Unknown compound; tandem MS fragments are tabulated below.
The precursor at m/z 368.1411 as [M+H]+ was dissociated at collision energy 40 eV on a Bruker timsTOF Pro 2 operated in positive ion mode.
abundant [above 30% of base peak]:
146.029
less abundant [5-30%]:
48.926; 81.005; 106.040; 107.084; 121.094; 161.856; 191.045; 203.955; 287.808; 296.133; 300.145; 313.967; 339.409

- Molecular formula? C20H18FN3O3
- Predicted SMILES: Cc1noc(C)c1CC(=O)Nc1cccc(C(=O)Nc2ccc(F)cc2)c1
